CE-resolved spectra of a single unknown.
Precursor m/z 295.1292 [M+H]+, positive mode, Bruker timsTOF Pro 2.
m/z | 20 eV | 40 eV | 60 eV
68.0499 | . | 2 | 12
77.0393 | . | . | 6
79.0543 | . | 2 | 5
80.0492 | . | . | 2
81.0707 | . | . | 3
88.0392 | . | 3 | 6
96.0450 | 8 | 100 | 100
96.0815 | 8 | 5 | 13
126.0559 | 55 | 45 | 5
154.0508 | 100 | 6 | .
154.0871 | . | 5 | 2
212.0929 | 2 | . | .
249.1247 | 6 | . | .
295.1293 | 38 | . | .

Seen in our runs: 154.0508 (C7H8NO3+) tops the low-energy scan, 96.0450 (C5H6NO+) tops the high-energy scan.
- Major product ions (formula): 154.0508 C7H8NO3+; 126.0559 C6H8NO2+; 96.0815 C6H10N+; 96.0450 C5H6NO+; 68.0499 C4H6N+
- What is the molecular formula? C14H18N2O5
- Proposed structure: N1(C(=O)COCc2cc(C)on2)C2CCC(C2)C1C(=O)O
- Name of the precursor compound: (1R,3S,4S)-2-{2-[(5-methyl-1,2-oxazol-3-yl)methoxy]acetyl}-2-azabicyclo[2.2.1]heptane-3-carboxylic acid
